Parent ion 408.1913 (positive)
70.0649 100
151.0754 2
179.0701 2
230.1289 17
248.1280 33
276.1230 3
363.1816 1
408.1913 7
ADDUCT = [M+H]+
FORMULA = C23H25N3O4
DIAGNOSTIC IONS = 70.0649 = pyrrolinium (proline/pyrrolidine immonium)
NAME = 2-(3,5-DIMETHOXYPHENYL)-1-{2-[3-(4-METHYLPHENYL)-1,2,4-OXADIAZOL-5-YL]PYRROLIDIN-1-YL}ETHAN-1-ONE
SMILES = c1c(OC)cc(CC(=O)N2CCCC2c2nc(-c3ccc(C)cc3)no2)cc1OC
INSTRUMENT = Orbitrap ID-X
COLLISION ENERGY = 20% (normalized)
